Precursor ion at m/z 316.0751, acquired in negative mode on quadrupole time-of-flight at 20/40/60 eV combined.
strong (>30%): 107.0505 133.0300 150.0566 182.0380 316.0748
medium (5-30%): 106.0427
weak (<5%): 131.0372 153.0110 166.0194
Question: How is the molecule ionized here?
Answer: [M-H]-
Question: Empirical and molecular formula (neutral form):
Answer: C17H16ClNO3
Question: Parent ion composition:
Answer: C17H15ClNO3-
Question: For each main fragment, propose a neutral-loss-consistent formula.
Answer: 182.0380 C9H9ClNO-; 153.0110 C8H6ClO-; 150.0566 C8H8NO2-; 133.0300 C8H5O2-; 107.0505 C7H7O-
Question: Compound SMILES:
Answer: O=C(Cc1ccccc1O)NCc1cc(Cl)cc2c1OCC2
